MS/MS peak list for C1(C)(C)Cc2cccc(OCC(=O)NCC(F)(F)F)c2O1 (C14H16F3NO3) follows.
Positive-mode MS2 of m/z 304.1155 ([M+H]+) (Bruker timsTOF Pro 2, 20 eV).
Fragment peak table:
| m/z | rel. int. |
|---|---|
| 100.037 | 49 |
| 135.045 | 213 |
| 147.081 | 33 |
| 164.084 | 70 |
| 177.092 | 999 |
| 205.086 | 36 |
| 304.116 | 149 |
